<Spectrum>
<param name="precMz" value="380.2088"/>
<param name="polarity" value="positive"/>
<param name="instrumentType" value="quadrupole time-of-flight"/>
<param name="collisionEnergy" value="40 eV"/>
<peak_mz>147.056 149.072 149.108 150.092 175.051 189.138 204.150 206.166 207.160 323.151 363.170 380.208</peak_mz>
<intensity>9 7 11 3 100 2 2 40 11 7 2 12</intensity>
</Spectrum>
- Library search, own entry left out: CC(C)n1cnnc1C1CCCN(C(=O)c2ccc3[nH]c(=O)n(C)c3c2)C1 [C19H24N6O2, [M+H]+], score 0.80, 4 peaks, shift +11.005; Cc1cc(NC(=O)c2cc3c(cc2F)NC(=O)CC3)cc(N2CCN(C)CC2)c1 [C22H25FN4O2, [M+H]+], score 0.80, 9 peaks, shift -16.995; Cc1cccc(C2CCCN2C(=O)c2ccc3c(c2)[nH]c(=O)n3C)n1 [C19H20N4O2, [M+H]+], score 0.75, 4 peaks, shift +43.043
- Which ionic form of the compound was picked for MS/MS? [M+H]+
- Formula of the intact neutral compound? C21H25N5O2
- Proposed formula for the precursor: C21H26N5O2+
- Determine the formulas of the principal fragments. 206.166 C12H20N3+; 175.051 C9H7N2O2+; 149.108 C9H13N2+
- Structure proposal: Cc1cc(NC(=O)c2ccc3c(c2)[nH]c(=O)n3C)cc(N2CCN(C)CC2)c1
- What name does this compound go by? 1-methyl-N-[3-methyl-5-(4-methylpiperazin-1-yl)phenyl]-2-oxo-2,3-dihydro-1H-1,3-benzodiazole-5-carboxamide
